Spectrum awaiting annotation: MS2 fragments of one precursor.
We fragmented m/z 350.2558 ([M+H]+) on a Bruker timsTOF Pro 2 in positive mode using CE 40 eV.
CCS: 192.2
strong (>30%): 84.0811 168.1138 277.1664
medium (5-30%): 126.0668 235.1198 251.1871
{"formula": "C18H31N5O2", "smiles": "C(C)(C)(C)NC(=O)N1CCCC(n2ncc(N(C)C(C)C)cc2=O)C1"}
